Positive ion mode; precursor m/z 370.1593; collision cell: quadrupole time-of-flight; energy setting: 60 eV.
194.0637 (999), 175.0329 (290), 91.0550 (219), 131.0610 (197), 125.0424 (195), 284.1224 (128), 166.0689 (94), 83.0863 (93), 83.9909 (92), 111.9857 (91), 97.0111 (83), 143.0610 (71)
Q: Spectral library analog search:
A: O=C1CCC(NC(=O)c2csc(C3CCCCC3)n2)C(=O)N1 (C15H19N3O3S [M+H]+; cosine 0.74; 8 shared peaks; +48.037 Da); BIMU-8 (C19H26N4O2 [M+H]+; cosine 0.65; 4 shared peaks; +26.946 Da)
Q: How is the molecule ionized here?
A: [M+H]+
Q: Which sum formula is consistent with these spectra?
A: C20H23N3O2S
Q: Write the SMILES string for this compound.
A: CC1CN(C(=O)c2csc(C3CCCCC3)n2)c2ccccc2NC1=O
